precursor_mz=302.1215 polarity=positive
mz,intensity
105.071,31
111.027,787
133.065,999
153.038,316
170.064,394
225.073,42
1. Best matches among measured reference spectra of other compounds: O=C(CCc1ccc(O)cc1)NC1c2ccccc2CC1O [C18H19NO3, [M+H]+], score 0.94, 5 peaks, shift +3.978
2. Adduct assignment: [M+H]+
3. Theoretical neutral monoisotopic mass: 301.1136
4. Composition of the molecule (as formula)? C17H19NO2S
5. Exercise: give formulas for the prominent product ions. 170.064 C8H12NOS+; 153.038 C8H9OS+; 133.065 C9H9O+; 111.027 C6H7S+; 105.071 C8H9+
6. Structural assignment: Cc1ccc(CCC(=O)NC2c3ccccc3CC2O)s1
7. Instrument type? Bruker timsTOF Pro 2
8. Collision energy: 20 eV
9. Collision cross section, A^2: 165.8
